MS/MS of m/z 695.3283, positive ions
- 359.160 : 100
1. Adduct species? [2M+Na]+
2. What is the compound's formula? C18H20N6O
3. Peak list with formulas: 359.160 C18H20N6NaO+
4. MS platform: Bruker timsTOF Pro 2
5. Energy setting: 40 eV
6. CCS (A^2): 270.7
